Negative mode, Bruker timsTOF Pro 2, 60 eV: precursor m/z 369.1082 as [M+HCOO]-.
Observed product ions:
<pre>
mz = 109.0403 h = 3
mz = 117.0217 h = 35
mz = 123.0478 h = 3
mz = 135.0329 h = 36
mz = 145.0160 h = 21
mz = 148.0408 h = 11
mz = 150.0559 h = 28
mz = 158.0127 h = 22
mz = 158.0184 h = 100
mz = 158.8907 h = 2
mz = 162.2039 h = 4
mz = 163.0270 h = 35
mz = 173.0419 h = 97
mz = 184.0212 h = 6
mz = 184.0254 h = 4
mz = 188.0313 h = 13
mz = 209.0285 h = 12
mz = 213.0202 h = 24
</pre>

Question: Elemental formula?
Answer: C13H16F4N2O3
Question: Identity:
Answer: 3-(2,2-difluoroethyl)-1-{[4-(difluoromethoxy)-3-methoxyphenyl]methyl}-3-methylurea
Question: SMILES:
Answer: COc1cc(CNC(=O)N(C)CC(F)F)ccc1OC(F)F
